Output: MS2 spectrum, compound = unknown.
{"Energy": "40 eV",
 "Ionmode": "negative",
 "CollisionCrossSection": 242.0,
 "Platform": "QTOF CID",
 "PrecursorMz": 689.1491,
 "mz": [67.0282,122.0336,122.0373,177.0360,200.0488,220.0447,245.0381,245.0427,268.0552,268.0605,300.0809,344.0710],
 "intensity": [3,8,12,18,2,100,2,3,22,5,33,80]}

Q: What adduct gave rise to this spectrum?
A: [2M-H]-
Q: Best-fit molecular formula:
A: C16H15N3O4S
Q: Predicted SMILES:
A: COCc1c(C(=O)Nc2ccn(CC(=O)O)n2)sc2ccccc12
